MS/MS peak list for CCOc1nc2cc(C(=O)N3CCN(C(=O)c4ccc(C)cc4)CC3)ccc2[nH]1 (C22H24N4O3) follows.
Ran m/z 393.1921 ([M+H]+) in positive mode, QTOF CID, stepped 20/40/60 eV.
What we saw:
91.055 11
105.046 9
119.050 15
133.041 31
161.036 73
189.067 100
393.192 3
CCS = 206.2
